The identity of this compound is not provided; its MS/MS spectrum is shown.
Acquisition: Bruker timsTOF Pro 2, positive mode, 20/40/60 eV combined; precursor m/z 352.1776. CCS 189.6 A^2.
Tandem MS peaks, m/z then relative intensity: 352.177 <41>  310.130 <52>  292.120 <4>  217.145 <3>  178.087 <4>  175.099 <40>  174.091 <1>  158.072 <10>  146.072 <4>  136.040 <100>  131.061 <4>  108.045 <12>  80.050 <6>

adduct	[M+H]+
formula	C19H21N5O2
smiles	c1c(CNC(=O)c2ccc(C)nc2OCCC)ccnc1-n1cccn1
